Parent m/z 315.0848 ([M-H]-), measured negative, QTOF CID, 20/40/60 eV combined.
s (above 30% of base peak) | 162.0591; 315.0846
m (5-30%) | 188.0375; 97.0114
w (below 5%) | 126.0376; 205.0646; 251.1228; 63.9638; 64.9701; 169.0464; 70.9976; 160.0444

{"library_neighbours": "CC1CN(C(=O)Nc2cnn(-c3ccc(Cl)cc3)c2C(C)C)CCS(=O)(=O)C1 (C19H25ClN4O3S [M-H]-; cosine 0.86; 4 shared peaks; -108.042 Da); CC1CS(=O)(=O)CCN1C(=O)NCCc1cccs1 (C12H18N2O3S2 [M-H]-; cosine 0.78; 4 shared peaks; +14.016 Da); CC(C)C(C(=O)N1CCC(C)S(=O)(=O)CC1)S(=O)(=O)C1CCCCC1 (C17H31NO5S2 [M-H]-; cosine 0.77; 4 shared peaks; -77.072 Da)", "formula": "C13H20N2O3S2", "fragments": "188.0375 C7H10NO3S-; 162.0591 C6H12NO2S-; 97.0114 C5H5S-", "smiles": "Cc1ccsc1CNC(=O)NCC1CCS(=O)(=O)CC1"}
